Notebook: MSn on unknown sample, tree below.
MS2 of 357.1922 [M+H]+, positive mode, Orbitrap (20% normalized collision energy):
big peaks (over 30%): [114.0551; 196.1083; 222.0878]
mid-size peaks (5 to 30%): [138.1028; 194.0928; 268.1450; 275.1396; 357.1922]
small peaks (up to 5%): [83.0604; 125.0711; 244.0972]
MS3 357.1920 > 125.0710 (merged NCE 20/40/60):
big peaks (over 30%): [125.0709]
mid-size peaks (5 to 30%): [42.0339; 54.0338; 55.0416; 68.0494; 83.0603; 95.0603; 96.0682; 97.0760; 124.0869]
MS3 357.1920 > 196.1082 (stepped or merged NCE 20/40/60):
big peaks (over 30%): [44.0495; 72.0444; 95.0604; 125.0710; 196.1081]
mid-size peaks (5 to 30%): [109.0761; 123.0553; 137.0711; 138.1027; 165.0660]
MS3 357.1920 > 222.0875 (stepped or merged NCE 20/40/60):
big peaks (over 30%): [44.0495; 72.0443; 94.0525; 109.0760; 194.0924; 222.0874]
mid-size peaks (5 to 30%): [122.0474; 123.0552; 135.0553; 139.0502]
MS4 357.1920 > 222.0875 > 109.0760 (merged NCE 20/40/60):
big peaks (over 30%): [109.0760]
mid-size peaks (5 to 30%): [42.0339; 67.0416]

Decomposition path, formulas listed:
C19H25N4O3+ -(C13H16N2O2)-> C6H9N2O+
C19H25N4O3+ -(C10H11NO)-> C9H14N3O2+
C19H25N4O3+ -(C9H13N)-> C10H12N3O3+ -(C4H3NO3)-> C6H9N2+
{"formula": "C19H24N4O3", "smiles": "CCc1cc(NC(=O)C2OCC(=O)N(C)C2c2cnn(C)c2)ccc1C", "name": "rac-(2R,3R)-N-(3-ethyl-4-methylphenyl)-4-methyl-3-(1-methyl-1H-pyrazol-4-yl)-5-oxomorpholine-2-carboxamide"}
